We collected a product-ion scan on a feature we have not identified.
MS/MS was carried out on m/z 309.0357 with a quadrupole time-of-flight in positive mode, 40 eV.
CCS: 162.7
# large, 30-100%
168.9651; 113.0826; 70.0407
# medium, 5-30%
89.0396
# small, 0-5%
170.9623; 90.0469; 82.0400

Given [M+H]+, one obtains M = 309.0357 - 1.0073 = 308.0284 Da.
The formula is C12H13BrN4O (+3.7 ppm, RDBE 8).
Candidate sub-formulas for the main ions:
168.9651 C7H6Br+, loss of C5H8N4O
113.0826 C4H9N4+, loss of C8H5BrO
90.0469 C7H6+, loss of C5H8BrN4O
89.0396 C7H5+, loss of C5H9BrN4O
70.0407 C2H4N3+, loss of C10H10BrNO
Fragment-to-structure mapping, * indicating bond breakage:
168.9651 *Cc1cccc(Br)c1
113.0826 *N(C)Cc1nnc[nH]1
90.0469 *Cc1cccc(*)c1
89.0396 *Cc1cccc(*)c1
Pretty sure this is 2-(3-bromophenyl)-N-methyl-N-[(4H-1,2,4-triazol-3-yl)methyl]acetamide, C12H13BrN4O, SMILES CN(Cc1nnc[nH]1)C(=O)Cc1cccc(Br)c1.
